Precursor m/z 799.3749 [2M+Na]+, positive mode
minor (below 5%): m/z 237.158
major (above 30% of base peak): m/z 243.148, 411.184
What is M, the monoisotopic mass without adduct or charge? 388.1933. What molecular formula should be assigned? C20H28N4O2S. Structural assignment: CC(C)c1cnc(NC(=O)N(C)CC2(O)CCN(Cc3ccccc3)C2)s1. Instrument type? Bruker timsTOF Pro 2. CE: stepped 20/40/60 eV. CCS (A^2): 288.8.
